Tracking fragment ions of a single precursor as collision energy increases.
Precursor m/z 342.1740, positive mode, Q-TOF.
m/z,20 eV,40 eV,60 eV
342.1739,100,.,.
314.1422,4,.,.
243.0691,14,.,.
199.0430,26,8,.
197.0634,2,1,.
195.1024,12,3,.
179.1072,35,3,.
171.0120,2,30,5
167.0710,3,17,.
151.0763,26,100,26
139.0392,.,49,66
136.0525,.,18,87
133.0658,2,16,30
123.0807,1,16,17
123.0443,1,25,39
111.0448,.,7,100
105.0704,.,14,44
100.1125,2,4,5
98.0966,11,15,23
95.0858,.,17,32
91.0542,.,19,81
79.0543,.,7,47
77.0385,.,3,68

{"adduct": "[M+H]+", "formula": "C17H27NO4S", "smiles": "N1(S(=O)(=O)c2cc(OCC)c(C)cc2OCC)CCC(C)CC1"}
